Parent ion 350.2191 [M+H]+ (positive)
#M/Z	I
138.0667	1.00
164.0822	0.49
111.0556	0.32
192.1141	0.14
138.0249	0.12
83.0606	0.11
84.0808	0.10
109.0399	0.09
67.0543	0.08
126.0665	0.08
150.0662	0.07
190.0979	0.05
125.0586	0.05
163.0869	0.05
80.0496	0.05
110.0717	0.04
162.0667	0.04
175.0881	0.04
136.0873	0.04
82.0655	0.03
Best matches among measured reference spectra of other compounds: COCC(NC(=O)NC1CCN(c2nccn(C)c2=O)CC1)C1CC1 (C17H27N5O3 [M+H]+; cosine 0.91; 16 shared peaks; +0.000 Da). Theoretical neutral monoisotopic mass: 349.2114. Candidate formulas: C17H27N5O3 (+1.2 ppm), C16H31NO7 (+5.1 ppm), C17H30ClF2N3 (+6.3 ppm), C12H25F2N9O (-9.1 ppm); 18 CHNOPSFCl formulas within 10 ppm. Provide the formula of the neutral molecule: C17H27N5O3. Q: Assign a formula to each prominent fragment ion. 192.1141 C10H14N3O+; 164.0822 C8H10N3O+; 138.0667 C6H8N3O+; 111.0556 C5H7N2O+; 109.0399 C5H5N2O+; 84.0808 C5H10N+; 83.0606 C4H7N2+; 67.0543 C5H7+. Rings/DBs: 7. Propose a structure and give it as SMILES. n1(C)ccnc(N2CCC(NC(=O)NCC3(OC)CCC3)CC2)c1=O. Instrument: Bruker timsTOF Pro 2. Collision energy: 60 eV. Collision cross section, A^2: 184.0.
